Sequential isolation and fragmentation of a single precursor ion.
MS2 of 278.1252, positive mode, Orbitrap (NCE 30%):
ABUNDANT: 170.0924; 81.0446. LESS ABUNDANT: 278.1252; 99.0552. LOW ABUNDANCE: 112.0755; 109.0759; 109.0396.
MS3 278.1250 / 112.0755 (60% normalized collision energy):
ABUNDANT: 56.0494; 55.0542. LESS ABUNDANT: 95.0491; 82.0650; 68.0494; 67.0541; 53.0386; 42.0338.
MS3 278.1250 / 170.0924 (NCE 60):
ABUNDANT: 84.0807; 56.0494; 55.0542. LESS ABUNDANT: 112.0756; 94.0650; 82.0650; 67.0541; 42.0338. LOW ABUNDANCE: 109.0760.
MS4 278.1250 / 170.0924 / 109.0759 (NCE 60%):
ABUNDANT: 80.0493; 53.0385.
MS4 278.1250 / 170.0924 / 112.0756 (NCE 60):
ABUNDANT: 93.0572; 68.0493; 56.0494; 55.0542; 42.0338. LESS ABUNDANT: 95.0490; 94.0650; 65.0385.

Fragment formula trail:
C12H16N5O3+, minus C6H6N4O2 gives C6H10NO+
C12H16N5O3+, minus C5H4N2O gives C7H12N3O2+, minus CH3NO2 gives C6H9N2+
C12H16N5O3+, minus C5H4N2O gives C7H12N3O2+, minus CH2N2O gives C6H10NO+
What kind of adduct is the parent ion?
[M+H]+
Anyone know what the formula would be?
C12H15N5O3
Inferred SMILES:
O=C(Cc1ccn[nH]1)N1CCC(c2n[nH]c(=O)o2)CC1
